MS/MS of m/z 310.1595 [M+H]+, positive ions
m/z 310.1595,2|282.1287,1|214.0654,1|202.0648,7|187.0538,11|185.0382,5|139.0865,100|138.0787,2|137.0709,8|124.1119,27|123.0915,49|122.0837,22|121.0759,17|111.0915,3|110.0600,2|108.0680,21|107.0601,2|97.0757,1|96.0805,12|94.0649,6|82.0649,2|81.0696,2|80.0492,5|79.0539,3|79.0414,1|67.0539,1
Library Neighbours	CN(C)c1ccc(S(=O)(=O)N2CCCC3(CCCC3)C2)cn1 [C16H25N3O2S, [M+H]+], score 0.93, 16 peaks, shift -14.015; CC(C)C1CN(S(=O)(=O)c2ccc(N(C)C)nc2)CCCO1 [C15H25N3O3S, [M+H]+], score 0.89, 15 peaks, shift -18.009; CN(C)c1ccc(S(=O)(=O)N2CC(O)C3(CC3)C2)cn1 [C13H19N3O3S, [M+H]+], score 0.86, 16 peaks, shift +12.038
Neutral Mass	309.1511
Formula	C15H23N3O2S
Precursor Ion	C15H24N3O2S+
Fragments	124.1119 C8H14N+, 123.0915 C7H11N2+, 122.0837 C7H10N2+, 121.0759 C7H9N2+, 108.0680 C6H8N2+
Smiles	c1(S(=O)(=O)N2CCCC2C2CCC2)ccc(N(C)C)nc1
Instrument	Orbitrap ID-X
Collision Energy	NCE 45
